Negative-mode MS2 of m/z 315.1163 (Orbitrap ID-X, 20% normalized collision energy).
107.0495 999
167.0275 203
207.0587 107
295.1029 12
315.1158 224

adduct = [M-H]-
candidate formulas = C14H24ClF3S (-1.1 ppm), C17H20N2O2S (-3.1 ppm), C10H25N2O5PS (+4.4 ppm), C15H19F3N2S (+4.7 ppm); 26 CHNOPSFCl formulas within 5 ppm
formula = C17H20N2O2S
fragments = 207.0587 C10H11N2OS-, 167.0275 C7H7N2OS-, 107.0495 C7H7O-
groups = thioether; benzene ring; pyrimidine
smiles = Cc1ccc(OCCCSc2nc(=O)c3c([nH]2)CCC3)cc1
